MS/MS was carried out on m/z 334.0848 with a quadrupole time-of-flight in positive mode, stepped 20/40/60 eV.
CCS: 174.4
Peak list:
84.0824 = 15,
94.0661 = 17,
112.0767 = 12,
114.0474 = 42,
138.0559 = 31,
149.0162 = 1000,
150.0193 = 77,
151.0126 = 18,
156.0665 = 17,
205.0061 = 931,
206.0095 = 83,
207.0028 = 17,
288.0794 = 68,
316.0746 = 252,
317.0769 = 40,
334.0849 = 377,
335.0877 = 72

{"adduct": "[M+H]+", "neutral_losses": "H2O (water) to 316.0746", "formula": "C17H16ClNO4", "rdbe": "10", "smiles": "O=C(O)C1CCCN(C(=O)c2ccc(-c3ccccc3Cl)o2)C1", "name": "1-[5-(2-chlorophenyl)furan-2-carbonyl]piperidine-3-carboxylic acid"}
